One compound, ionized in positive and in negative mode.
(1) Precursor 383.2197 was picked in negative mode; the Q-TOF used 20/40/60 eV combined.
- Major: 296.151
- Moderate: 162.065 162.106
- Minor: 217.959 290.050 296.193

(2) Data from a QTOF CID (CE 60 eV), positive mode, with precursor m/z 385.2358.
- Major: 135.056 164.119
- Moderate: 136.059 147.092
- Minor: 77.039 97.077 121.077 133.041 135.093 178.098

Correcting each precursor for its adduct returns 384.2270 from 383.2197 as [M-H]-; 384.2285 from 385.2358 as [M+H]+.
1. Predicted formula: C20H28N6O2
2. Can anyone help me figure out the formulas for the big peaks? from the [M-H]- precursor, 296.151 C16H18N5O-; 162.106 C9H12N3-; 162.065 C8H8N3O-
3. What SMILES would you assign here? O1CCN(Cc2cn[nH]c2C2CCCN(C(=O)c3n[nH]c4c3CCC4)C2)CC1
